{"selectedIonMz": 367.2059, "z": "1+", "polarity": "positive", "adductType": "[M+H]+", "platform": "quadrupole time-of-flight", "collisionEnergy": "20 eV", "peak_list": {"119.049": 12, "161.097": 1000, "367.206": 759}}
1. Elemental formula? C19H30N2O3S
2. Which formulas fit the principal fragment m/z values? 161.097 C11H13O+
3. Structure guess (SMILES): CCCS(=O)(=O)NC1CCN(Cc2cccc3c2OC(C)(C)C3)CC1
